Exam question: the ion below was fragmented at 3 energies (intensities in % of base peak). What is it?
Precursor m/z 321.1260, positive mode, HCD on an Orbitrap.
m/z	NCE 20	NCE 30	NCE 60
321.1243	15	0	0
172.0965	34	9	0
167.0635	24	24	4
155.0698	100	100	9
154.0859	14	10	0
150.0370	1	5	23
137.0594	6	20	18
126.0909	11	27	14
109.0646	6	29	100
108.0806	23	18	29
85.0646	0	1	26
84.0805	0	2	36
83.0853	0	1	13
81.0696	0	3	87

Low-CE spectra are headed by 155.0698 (C8H11O3+); high-CE spectra are headed by 109.0646 (C7H9O+).
How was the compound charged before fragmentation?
[M+H]+
Composition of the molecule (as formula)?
C16H20N2O3S
Structure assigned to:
N-[(5,5-dimethyl-2-oxotetrahydrofuran-3-yl)acetyl]-N'-(3-methylphenyl)thiourea
Identify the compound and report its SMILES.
C(=O)(CC1CC(C)(C)OC1=O)NC(=S)Nc1cccc(C)c1
